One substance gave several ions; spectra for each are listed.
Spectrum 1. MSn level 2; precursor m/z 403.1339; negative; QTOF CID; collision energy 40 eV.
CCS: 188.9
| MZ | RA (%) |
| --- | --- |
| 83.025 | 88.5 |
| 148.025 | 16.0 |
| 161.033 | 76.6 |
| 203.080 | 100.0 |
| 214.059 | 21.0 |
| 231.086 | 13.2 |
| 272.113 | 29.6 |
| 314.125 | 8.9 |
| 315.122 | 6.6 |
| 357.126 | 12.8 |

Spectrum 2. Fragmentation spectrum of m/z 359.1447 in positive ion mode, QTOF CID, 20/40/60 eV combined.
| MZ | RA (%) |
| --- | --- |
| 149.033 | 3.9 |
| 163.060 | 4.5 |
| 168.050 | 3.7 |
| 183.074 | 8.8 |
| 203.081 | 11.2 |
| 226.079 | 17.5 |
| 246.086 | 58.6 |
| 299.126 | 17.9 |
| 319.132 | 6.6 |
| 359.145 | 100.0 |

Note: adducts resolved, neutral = 358.1357 from 403.1339 as [M+HCOO]-; 358.1374 from 359.1447 as [M+H]+.
Elemental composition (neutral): C14H17F3N6O2. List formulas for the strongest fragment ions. from the [M+H]+ precursor, 319.132 C14H16FN6O2+; 299.126 C14H15N6O2+; 246.086 C10H11F3N3O+; 163.060 C7H7N4O+; 149.033 C5H4F3N2+. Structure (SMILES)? c1(C)nc(CNC(=O)NCC2CCc3nc(C(F)(F)F)cn3C2)no1.
